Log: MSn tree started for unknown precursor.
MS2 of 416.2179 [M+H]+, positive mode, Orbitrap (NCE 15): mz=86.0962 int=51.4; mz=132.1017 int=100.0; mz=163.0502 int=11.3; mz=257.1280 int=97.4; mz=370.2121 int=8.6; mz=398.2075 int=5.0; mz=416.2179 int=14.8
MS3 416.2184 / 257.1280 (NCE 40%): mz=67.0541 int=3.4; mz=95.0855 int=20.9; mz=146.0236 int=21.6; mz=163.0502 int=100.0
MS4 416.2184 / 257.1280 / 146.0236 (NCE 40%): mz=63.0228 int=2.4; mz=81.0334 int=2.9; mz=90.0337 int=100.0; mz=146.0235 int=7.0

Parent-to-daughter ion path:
C22H30N3O5+, minus C7H13NO3 gives C15H17N2O2+, minus C7H13N gives C8H4NO2+
Q: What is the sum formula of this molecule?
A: C22H29N3O5
Q: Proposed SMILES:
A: CC(C)CC(NC(=O)C1CCC(Cn2c(=O)[nH]c3ccccc3c2=O)CC1)C(=O)O
